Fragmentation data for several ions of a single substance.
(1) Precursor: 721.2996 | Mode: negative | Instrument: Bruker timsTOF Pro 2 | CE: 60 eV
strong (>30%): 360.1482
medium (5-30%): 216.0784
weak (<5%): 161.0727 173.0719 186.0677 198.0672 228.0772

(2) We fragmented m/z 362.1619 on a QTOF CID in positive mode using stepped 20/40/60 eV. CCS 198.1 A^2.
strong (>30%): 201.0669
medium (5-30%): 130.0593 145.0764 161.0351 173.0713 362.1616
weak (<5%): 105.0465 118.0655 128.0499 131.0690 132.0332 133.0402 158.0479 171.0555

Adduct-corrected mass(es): 361.1534 from 721.2996 as [2M-H]-; 361.1546 from 362.1619 as [M+H]+.
Q: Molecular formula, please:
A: C20H19N5O2
Q: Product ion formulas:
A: from the [2M-H]- precursor, 360.1482 C20H18N5O2-; 216.0784 C11H10N3O2-; 198.0672 C11H8N3O-; 173.0719 C10H9N2O-
Q: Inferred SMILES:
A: Cc1ccc2[nH]c(CNC(=O)c3ccc4c(c3)[nH]c(=O)n4C3CC3)nc2c1
